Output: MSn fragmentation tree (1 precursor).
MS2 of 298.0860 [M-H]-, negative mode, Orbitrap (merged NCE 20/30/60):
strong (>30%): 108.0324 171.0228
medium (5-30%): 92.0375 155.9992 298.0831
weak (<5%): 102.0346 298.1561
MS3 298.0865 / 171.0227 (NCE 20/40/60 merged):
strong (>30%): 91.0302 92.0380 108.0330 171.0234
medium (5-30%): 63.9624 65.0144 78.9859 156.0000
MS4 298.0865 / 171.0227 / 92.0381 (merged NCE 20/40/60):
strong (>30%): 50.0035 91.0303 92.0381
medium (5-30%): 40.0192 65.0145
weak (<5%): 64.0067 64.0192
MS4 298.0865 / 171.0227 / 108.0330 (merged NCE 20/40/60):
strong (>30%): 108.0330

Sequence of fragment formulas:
C12H16N3O4S-, minus C6H9NO2 gives C6H7N2O2S-, minus CH3O2S gives C5H4N2-
C12H16N3O4S-, minus C6H9NO2 gives C6H7N2O2S-, minus CH3OS gives C5H4N2O-
Formula: C12H17N3O4S
Smiles: CS(=O)(=O)c1ccc(NC(=O)NC2CCOCC2)cn1
